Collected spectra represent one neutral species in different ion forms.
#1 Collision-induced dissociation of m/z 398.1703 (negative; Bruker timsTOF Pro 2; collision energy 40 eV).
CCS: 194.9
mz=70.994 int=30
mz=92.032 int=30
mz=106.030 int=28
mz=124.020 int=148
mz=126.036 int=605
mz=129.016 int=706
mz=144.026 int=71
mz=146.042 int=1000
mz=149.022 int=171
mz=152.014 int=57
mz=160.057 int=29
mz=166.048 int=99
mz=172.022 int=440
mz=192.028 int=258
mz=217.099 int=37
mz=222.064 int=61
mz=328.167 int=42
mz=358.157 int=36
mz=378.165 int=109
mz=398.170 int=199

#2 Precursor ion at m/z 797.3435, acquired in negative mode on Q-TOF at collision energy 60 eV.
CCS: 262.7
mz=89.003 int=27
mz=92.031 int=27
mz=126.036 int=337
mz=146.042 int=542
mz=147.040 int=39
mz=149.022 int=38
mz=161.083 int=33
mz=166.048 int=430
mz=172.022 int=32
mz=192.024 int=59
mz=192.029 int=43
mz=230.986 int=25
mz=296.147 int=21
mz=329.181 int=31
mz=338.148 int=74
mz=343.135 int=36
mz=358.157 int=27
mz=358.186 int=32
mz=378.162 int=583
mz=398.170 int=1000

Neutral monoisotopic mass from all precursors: 399.1776 from 398.1703 as [M-H]-, 399.1754 from 797.3435 as [2M-H]-.
Formula	C19H24F3N3O3
Fragments	from the [M-H]- precursor, 192.028 C7H5F3NO2-; 172.022 C7H4F2NO2-; 146.042 C6H6F2NO-; 129.016 C6H3F2O-; 126.036 C6H5FNO-
Smiles	COc1ccccc1N1CCC(CNC(=O)C2CCC(C(F)(F)F)NC2=O)C1
